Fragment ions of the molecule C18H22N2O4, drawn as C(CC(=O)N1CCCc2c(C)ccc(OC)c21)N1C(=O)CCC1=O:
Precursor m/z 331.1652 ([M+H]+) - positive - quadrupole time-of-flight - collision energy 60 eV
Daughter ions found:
178.1236, 14 C11H16NO+
163.0994, 29 C10H13NO+
162.0921, 34 C10H12NO+
150.0921, 100 C9H12NO+
135.0686, 30 C8H9NO+
126.0553, 12 C6H8NO2+
107.0732, 20 C7H9N+
84.0447, 11 C4H6NO+
CCS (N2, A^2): 177.2
